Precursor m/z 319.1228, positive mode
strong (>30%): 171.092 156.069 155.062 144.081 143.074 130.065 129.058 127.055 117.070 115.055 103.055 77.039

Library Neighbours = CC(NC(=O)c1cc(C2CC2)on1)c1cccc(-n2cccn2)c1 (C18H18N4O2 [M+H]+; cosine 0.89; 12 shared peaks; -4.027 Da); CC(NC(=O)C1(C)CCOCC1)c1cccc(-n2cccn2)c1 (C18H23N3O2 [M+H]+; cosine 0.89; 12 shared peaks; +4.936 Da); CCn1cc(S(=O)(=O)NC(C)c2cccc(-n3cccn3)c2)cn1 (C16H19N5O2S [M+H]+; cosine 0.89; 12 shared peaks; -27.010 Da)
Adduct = [M+H]+
Neutral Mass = 318.1150
Formula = C15H18N4O2S
Smiles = C(CCC#N)S(=O)(=O)NC(C)c1cccc(-n2cccn2)c1
Instrument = Bruker timsTOF Pro 2
Collision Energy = 60 eV
Ccs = 166.9
